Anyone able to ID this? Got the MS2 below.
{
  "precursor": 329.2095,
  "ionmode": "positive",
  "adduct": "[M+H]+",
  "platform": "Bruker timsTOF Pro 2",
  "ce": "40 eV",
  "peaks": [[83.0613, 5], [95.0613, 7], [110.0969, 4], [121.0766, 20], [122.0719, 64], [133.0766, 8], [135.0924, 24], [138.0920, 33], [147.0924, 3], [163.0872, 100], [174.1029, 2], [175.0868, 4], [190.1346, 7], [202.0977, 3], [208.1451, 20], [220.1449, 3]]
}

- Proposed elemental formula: C17H24N6O
- Annotation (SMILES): CCN1C(=O)CCC(CNc2ncc(C)cn2)C1c1nccn1C
- Name: (5R,6S)-1-ethyl-6-(1-methyl-1H-imidazol-2-yl)-5-{[(5-methylpyrimidin-2-yl)amino]methyl}piperidin-2-one
